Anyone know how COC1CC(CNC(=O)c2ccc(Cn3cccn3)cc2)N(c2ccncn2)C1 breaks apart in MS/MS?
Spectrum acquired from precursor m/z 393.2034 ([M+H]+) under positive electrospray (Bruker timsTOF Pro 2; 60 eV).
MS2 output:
146.072 999
178.098 192
157.076 189
105.034 123
158.072 96
120.056 82
185.071 65
160.087 60
79.030 60
106.065 45
77.039 44
130.066 41
119.061 40
192.114 32
89.039 31
156.069 30
